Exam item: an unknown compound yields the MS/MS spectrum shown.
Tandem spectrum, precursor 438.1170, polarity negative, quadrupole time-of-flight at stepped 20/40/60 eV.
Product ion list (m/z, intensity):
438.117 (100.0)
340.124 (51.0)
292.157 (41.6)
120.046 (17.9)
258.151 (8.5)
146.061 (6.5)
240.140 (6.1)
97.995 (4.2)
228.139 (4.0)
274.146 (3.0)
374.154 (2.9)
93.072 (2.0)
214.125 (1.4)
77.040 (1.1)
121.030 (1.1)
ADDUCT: [M-H]-
FORMULA: C19H25N3O5S2
SMILES: O=C(c1ccc(S(=O)(=O)Nc2nccs2)cc1)N1CCC(CCO)(CCO)CC1
